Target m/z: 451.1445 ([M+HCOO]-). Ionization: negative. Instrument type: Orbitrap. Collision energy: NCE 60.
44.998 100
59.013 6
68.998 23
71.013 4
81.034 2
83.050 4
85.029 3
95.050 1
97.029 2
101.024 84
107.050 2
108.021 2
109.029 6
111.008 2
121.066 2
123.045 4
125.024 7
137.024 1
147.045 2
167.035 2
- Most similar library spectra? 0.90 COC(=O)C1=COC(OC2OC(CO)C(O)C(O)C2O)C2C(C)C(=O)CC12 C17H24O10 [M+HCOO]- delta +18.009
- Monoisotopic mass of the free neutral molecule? 406.1475
- Possible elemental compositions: C14H30Cl2FN4O2P (-1.1 ppm), C22H19F5N2 (-1.3 ppm), C17H26O11 (-3.0 ppm), C12H23FN10OS2 (-4.6 ppm); 79 CHNOPSFCl formulas within 5 ppm
- What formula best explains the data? C17H26O11
- Exercise: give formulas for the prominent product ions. 125.024 C6H5O3-, 123.045 C7H7O2-, 109.029 C6H5O2-, 101.024 C4H5O3-, 71.013 C3H3O2-, 68.998 C3HO2-, 59.013 C2H3O2-, 44.998 CHO2-
- Biosynthetic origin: Terpenoids / Monoterpenoids
- SMILES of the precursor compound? COC(=O)C1=COC(OC2OC(CO)C(O)C(O)C2O)C2C1C(O)CC2(C)O
- Identify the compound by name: Shanzhiside methyl ester
- Natural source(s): Barleria lupulina, Lamium amplexicaule, among others
